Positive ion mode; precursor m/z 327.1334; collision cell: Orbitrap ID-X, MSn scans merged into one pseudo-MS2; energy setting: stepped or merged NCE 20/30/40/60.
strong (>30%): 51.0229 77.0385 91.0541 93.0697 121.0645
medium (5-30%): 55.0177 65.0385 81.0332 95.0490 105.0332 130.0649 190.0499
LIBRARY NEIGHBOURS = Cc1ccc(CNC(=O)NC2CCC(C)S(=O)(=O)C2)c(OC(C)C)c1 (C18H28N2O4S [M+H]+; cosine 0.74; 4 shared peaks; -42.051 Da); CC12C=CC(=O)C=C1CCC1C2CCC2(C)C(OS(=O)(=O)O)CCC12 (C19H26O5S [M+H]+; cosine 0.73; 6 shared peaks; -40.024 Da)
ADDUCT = [M+H]+
CANDIDATE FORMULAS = C18H18N2O4 (-1.6 ppm), C13H27ClN2OS2 (+2.4 ppm), C11H15FN8O3 (+3.1 ppm), C11H24ClN4O3P (-4.1 ppm), C11H23FN4O2S2 (+4.5 ppm); 27 CHNOPSFCl formulas within 5 ppm
FORMULA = C18H18N2O4
FRAGMENTS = 121.0645 C8H9O+, 95.0490 C6H7O+, 93.0697 C7H9+, 91.0541 C7H7+, 81.0332 C5H5O+, 77.0385 C6H5+, 65.0385 C5H5+, 51.0229 C4H3+
DIAGNOSTIC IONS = 77.0385 = phenyl
GROUPS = amide, alcohol, benzene ring, furan
SMILES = CC(O)(CNC(=O)c1cc(-c2ccccc2)on1)Cc1ccco1
